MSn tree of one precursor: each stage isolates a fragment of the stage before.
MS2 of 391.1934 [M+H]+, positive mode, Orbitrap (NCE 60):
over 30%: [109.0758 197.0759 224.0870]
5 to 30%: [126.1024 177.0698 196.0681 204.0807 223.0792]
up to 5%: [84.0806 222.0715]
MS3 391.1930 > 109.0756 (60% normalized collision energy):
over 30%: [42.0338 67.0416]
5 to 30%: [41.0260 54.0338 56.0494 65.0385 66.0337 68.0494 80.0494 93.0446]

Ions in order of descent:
C23H24FN4O+ -(C17H15FN2O)-> C6H9N2+
Identify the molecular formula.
C23H23FN4O
Deduced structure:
Cn1cc(CCNC(=O)CCc2c(-c3ccccc3)[nH]c3ccc(F)cc23)cn1
